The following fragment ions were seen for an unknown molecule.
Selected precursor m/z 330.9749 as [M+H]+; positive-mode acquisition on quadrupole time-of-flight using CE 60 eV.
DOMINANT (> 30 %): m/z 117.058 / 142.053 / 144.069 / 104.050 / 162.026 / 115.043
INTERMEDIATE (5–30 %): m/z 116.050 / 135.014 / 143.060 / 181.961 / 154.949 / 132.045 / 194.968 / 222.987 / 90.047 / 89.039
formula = C11H11BrN2O3S
smiles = O=S(=O)(CCO)c1nccn1-c1ccc(Br)cc1
name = 2-{[1-(4-bromophenyl)-1H-imidazol-2-yl]sulfonyl}ethan-1-ol
